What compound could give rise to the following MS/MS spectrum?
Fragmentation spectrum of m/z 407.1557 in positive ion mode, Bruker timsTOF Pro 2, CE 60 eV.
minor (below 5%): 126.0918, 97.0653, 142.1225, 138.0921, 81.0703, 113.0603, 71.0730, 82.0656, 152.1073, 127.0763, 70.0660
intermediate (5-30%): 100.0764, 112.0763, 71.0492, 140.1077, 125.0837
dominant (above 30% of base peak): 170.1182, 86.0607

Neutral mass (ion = [M+H]+): 407.1557 - 1.0073 = 406.1484 Da.
Mass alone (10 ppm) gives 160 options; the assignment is C19H23FN4O3S, error +2.3 ppm, RDBE 10.
Peak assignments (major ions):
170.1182 C9H16NO2+, loss of C10H8FN3OS
140.1077 C8H14NO+, loss of C11H10FN3O2S
126.0918 C7H12NO+, loss of C12H12FN3O2S
112.0763 C6H10NO+, loss of C13H14FN3O2S
100.0764 C5H10NO+, loss of C14H14FN3O2S; methylene-morpholinium
86.0607 C4H8NO+, loss of C15H16FN3O2S
71.0492 C4H7O+, loss of C15H17FN4O2S
Verdict: O=C(NCc1ccc(F)cc1)c1nnc(CN2CCOC3(CCCOC3)C2)s1 (formula C19H23FN4O3S).
